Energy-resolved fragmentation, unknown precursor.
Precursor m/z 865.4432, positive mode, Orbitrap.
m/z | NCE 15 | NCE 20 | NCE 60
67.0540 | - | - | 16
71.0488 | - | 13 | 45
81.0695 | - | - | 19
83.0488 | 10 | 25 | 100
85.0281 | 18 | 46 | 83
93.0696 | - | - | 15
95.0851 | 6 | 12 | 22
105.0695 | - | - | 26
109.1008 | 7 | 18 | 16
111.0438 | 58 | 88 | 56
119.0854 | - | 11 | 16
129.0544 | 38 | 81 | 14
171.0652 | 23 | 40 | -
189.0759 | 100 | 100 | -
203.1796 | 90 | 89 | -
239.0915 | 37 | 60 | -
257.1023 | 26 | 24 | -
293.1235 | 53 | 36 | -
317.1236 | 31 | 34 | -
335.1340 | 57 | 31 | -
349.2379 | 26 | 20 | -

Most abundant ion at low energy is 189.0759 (C8H13O5+); at high energy it is 83.0488 (C5H7O+).
Adduct	[M+H]+
Fragments	349.2379 C21H33O4+; 335.1340 C14H23O9+; 317.1236 C14H21O8+; 293.1235 C12H21O8+; 257.1023 C12H17O6+; 239.0915 C12H15O5+; 203.1796 C15H23+; 189.0759 C8H13O5+
Formula	C41H68O19
Smiles	C=CC(C)(O)CCC=C(C)CCC=C(C)COC1OC(C)C(OC2OC(C)C(OC3OC(C)C(OC4OC(C)C(OC(C)=O)C(O)C4O)C(O)C3O)C(O)C2O)C(O)C1O
